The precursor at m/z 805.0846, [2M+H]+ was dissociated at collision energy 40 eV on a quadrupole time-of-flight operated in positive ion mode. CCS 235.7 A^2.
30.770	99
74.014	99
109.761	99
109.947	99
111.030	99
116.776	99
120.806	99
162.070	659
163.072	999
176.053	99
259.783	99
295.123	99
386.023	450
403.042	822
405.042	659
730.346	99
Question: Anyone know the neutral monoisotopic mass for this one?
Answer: 402.0379
Question: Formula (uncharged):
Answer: C19H16BrFN2O2
Question: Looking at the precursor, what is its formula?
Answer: C38H33Br2F2N4O4+
Question: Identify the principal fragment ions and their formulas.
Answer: 162.070 C10H9FN+
Question: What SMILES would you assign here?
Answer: O=C(NCCc1c[nH]c2ccc(F)cc12)C1COc2ccc(Br)cc21
